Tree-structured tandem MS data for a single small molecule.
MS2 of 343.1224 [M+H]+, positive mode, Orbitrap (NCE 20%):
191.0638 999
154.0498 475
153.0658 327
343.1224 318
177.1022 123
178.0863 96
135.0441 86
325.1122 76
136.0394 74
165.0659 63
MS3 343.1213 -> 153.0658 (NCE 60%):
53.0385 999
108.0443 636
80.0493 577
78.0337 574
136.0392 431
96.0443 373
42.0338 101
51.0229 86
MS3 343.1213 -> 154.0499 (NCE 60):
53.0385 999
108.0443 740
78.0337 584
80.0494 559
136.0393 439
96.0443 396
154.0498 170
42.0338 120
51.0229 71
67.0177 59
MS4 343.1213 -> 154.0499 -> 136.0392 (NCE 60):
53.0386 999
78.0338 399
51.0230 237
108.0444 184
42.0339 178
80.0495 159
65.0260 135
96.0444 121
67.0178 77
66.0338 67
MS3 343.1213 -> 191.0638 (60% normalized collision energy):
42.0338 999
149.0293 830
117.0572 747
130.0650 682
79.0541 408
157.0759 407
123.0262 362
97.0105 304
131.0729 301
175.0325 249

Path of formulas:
C17H19N4O2S+ -(C10H10N2S)-> C7H9N2O2+
C17H19N4O2S+ -(C7H8N2O2)-> C10H11N2S+
MolecularFormula:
C17H18N4O2S
Which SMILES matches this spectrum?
Cn1cc(-c2ccc(CCNC(=O)c3cccn(C)c3=O)s2)cn1
Give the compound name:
1-methyl-N-{2-[5-(1-methyl-1H-pyrazol-4-yl)thiophen-2-yl]ethyl}-2-oxo-1,2-dihydropyridine-3-carboxamide
